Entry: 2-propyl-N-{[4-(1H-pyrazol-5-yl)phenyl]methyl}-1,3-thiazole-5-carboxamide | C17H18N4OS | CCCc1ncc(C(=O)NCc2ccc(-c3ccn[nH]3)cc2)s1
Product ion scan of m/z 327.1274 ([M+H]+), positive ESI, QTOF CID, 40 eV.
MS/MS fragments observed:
- 99.0140 ... 70
- 126.0387 ... 21
- 127.0547 ... 48
- 128.0533 ... 98
- 128.0624 ... 107
- 129.0692 ... 64
- 157.0767 ... 1000
